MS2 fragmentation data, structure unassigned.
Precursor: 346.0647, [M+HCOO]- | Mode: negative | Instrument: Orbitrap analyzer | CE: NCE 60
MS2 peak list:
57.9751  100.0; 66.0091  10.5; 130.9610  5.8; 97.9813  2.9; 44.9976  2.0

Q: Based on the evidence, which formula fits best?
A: C10H15N5O2S2
Q: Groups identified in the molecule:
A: amide, thioether, piperidine
Q: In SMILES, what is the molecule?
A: NC(=O)C1CCN(C(=O)CSc2nnc(N)s2)CC1
